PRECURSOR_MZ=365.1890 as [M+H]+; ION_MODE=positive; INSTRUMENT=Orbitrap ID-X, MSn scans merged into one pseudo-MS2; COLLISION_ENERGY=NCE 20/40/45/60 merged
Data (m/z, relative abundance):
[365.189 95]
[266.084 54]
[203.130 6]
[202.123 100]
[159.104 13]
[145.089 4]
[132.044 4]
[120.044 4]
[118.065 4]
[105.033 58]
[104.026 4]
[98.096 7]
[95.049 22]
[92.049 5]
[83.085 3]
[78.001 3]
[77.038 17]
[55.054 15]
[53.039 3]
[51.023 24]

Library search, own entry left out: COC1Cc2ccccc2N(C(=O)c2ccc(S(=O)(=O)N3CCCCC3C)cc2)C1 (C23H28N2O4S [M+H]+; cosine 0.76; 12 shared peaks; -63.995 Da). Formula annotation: C19H28N2O3S. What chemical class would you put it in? Benzoyl derivatives. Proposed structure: C1(C)CCCCN1C(=O)c1ccc(S(=O)(=O)N2CCCCC2C)cc1.
